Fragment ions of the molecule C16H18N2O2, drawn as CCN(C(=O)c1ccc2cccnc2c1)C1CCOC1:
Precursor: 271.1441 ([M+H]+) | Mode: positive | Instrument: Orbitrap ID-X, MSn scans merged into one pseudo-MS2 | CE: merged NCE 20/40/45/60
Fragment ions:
{"moz": [51.0229, 75.0228, 95.0491, 119.0491, 128.0494, 146.0599, 156.0443, 271.1447],
 "i": [157, 232, 241, 174, 831, 382, 999, 660],
 "label": ["C4H3+", "", "C6H7O+", "", "C9H6N+", "", "C10H6NO+", "C16H19N2O2+"]}
